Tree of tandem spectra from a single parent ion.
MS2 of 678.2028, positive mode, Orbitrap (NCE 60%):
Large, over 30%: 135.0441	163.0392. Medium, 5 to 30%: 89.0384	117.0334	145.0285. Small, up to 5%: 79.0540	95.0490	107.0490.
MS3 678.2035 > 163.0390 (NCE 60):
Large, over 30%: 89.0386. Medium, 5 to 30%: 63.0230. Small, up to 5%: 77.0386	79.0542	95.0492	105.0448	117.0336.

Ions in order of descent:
C31H36NO16+ -(C22H29NO13)-> C9H7O3+
What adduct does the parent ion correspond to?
[M+NH4]+
Composition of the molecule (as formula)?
C31H32O16
Structure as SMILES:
C(=O)(O)C1(O)CC(OC(=O)C=Cc2ccc(O)c(O)c2)C(OC(=O)CC(C)(O)CC(=O)O)C(OC(=O)C=Cc2ccc(O)c(O)c2)C1
